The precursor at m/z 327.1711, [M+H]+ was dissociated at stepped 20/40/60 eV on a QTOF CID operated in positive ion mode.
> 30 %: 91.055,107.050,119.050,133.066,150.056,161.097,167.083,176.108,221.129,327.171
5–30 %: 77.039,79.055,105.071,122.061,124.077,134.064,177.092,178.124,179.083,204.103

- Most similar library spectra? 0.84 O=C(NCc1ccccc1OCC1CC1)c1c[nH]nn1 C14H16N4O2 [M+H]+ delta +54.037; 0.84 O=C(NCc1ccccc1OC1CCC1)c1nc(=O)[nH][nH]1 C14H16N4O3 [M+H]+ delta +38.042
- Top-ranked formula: C19H22N2O3
- Structurally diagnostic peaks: 91.055 = benzyl/tropylium, 77.039 = phenyl
- What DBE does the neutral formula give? 10
- Candidate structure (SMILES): O=C(NCc1ccccc1OCC1CC1)c1noc2c1CCCC2
- What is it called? N-{[2-(cyclopropylmethoxy)phenyl]methyl}-4,5,6,7-tetrahydro-1,2-benzoxazole-3-carboxamide
